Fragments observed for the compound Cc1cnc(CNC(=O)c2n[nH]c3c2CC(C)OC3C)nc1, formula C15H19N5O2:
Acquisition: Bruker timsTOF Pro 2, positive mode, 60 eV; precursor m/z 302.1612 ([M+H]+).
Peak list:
179.082:8[C9H11N2O2+] 135.056:100[C7H7N2O+] 124.088:5[C6H10N3+] 107.061:17[C6H7N2+] 95.061:5[C5H7N2+] 80.050:15 77.039:15 67.018:5
